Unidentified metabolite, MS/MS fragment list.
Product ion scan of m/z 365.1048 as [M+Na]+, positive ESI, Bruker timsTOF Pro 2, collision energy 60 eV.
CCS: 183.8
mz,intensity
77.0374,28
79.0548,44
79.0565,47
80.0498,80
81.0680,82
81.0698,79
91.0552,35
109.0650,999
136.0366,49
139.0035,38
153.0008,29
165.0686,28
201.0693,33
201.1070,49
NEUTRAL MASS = 342.1150
PRECURSOR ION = C17H18N4NaO2S+
FRAGMENTS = 109.0650 C7H9O+, 91.0552 C7H7+, 81.0698 C6H9+, 80.0498 C5H6N+, 79.0548 C6H7+
DIAGNOSTIC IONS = 77.0374 = phenyl
FORMULA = C17H18N4O2S
RDBE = 11
GROUPS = urea; benzene ring; furan
SMILES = C(=O)(NCc1nnc(-c2ccccc2)s1)NC(C)c1ccc(C)o1
